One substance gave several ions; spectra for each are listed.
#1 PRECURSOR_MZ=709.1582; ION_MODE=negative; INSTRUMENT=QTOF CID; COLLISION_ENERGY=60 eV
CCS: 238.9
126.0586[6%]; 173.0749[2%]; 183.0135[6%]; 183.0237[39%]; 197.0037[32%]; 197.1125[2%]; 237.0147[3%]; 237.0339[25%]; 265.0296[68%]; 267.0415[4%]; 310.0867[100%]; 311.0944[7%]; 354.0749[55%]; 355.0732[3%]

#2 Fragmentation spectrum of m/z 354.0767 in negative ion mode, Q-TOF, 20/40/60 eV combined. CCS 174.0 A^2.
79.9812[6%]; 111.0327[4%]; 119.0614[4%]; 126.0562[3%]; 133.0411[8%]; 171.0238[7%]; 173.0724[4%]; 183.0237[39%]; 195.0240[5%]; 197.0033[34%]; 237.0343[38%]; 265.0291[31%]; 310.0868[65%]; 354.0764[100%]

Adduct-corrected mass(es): 355.0827 from 709.1582 as [2M-H]-, 355.0840 from 354.0767 as [M-H]-.
What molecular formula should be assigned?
C14H17N3O6S
Fragment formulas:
from the [M-H]- precursor, 310.0868 C13H16N3O4S-, 265.0291 C11H9N2O4S-, 237.0343 C10H9N2O3S-, 197.0033 C7H5N2O3S-, 183.0237 C7H7N2O2S-
SMILES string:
CN(CC(=O)O)C(=O)C1CC(=O)N(c2cccc(S(N)(=O)=O)c2)C1
Which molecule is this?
2-{N-methyl-1-[5-oxo-1-(3-sulfamoylphenyl)pyrrolidin-3-yl]formamido}acetic acid
